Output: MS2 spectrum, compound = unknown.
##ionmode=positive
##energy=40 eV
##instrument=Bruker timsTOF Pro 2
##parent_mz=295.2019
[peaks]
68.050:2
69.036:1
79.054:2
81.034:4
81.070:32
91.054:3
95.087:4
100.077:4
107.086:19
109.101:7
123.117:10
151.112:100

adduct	[M+H]+
formula	C16H26N2O3
smiles	O=C(N)C1CC(OC)CN1C(=O)C=C1CCC(C)(C)CC1
